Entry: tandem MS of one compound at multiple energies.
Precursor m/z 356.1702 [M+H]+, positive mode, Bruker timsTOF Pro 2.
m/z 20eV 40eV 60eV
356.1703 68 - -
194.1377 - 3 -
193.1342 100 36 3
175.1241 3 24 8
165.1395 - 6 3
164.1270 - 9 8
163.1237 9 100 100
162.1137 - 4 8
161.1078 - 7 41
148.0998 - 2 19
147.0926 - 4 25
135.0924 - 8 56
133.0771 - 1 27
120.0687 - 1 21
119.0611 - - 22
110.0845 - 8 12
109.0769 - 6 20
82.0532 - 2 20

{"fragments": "193.1342 C11H17N2O+; 161.1078 C10H13N2+; 82.0532 C4H6N2+", "formula": "C16H20F3N5O", "smiles": "CCn1ccnc1C(Nc1nccc(C(F)(F)F)n1)C1CCOCC1", "name": "N-[(1-ethyl-1H-imidazol-2-yl)(oxan-4-yl)methyl]-4-(trifluoromethyl)pyrimidin-2-amine"}
